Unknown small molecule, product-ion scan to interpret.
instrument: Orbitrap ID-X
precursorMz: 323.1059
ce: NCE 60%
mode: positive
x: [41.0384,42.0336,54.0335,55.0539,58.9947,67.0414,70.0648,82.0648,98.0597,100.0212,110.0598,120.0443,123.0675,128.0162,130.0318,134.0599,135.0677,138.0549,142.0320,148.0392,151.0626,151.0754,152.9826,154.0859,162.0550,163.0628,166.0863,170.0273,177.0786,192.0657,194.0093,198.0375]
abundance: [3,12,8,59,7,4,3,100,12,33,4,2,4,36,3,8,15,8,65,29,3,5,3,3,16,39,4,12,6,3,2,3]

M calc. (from [M+H]+): 323.1059 - 1.0073 = 322.0986 Da
Only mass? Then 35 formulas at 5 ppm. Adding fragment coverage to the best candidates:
C15H18N2O4S -0.3 ppm, 99%
C10H19ClN6O2S +2.3 ppm, 90%
C9H19N6O3PS +2.9 ppm, 99%
C12H19FN2O5S -3.9 ppm, 89%
Coverage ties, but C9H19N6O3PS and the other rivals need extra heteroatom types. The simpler C15H18N2O4S is right (-0.3 ppm; RDBE 8).
Assign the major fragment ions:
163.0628 C9H9NO2+, loss of C6H10NO2S
148.0392 C8H6NO2+, loss of C7H13NO2S
142.0320 C6H8NOS+, loss of C9H11NO3
128.0162 C5H6NOS+, loss of C10H13NO3
100.0212 C4H6NS+, loss of C11H13NO4
Structural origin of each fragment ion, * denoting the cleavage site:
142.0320 *CSc1nc(C)c(C)o1
128.0162 *Sc1nc(C)c(C)o1
Identification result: N-(3,4-dimethoxyphenyl)-2-[(4,5-dimethyl-1,3-oxazol-2-yl)sulfanyl]acetamide (C15H18N2O4S) with SMILES c1(OC)ccc(NC(=O)CSc2nc(C)c(C)o2)cc1OC.
